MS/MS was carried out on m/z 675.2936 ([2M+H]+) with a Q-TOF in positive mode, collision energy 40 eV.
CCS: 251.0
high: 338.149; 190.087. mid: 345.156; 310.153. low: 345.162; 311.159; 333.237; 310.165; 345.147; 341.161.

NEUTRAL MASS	337.1426
FORMULA	C19H19N3O3
RDBE	12
SMILES	CCCC(=O)Nc1ccc(C(=O)N2CC(=O)Nc3ccccc32)cc1
NAME	N-[4-(3-oxo-1,2,3,4-tetrahydroquinoxaline-1-carbonyl)phenyl]butanamide
